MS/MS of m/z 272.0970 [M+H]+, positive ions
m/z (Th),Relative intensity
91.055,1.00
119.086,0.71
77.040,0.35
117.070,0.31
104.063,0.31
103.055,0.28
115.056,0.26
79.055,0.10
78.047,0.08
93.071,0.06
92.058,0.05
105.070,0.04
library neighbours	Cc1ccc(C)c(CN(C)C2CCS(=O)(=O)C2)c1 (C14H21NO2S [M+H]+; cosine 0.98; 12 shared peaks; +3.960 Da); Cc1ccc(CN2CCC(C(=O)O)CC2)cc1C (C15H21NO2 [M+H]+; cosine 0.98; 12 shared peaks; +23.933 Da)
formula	C13H13N5S
smiles	Cc1ccc(C)c(CSc2ccc3nnnn3n2)c1
instrument	Bruker timsTOF Pro 2
collision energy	60 eV
ccs	167.9
